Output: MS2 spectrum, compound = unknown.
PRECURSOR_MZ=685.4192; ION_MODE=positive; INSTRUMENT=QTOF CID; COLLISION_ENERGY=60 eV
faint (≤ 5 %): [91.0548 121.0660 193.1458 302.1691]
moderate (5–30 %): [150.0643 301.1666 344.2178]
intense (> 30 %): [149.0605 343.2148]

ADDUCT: [2M+H]+
FORMULA: C19H26N4O2
SMILES: COc1cc(C(=O)N2CCC(c3nncn3C(C)C)CC2)ccc1C
NAME: 1-(3-methoxy-4-methylbenzoyl)-4-[4-(propan-2-yl)-4H-1,2,4-triazol-3-yl]piperidine
